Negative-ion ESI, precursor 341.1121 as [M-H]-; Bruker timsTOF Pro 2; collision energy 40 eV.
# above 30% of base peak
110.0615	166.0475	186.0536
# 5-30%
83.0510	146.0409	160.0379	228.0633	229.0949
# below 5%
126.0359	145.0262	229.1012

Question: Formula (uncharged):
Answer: C16H17F3N2O3
Question: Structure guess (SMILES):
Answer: O=C(O)C1(C(=O)N2CCN(c3ccc(C(F)(F)F)cc3)CC2)CC1
Question: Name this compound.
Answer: 1-{4-[4-(trifluoromethyl)phenyl]piperazine-1-carbonyl}cyclopropane-1-carboxylic acid
